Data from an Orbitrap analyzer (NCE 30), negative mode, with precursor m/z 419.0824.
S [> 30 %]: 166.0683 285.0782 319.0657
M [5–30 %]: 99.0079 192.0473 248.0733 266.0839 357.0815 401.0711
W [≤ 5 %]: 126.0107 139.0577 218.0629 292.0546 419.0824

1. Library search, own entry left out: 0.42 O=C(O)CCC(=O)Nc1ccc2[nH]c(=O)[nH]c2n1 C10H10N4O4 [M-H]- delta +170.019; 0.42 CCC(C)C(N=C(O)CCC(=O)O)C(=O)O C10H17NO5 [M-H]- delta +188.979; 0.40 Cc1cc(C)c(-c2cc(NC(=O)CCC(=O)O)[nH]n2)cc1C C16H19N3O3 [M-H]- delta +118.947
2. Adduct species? [M-H]-
3. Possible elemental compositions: C20H24Cl2F2OS (+0.9 ppm), C16H14ClF5N6 (+1.9 ppm), C19H18FN2O6P (+2.4 ppm), C20H21ClN2O4S (-3.3 ppm), C15H24ClF2O7P (-4.6 ppm); 137 CHNOPSFCl formulas within 5 ppm
4. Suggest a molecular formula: C20H21ClN2O4S
5. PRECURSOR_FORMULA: C20H20ClN2O4S-
6. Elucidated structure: CC1CCc2c(sc(NC(=O)CCC(=O)O)c2C(=O)Nc2ccc(Cl)cc2)C1
